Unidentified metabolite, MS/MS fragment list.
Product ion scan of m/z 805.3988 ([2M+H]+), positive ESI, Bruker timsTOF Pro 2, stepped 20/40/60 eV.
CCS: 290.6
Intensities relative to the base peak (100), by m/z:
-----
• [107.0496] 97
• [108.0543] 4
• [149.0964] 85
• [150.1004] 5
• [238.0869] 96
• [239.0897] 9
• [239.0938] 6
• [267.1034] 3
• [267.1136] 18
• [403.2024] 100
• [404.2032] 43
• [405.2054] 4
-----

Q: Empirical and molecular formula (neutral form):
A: C25H26N2O3
Q: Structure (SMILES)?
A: Cc1ccc(C(=O)NCc2ccc(OC(C)C)cc2)cc1NC(=O)c1ccccc1
